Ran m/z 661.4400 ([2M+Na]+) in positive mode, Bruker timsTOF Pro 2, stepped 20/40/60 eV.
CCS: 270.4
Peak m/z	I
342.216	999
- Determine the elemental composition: C18H29N3O2
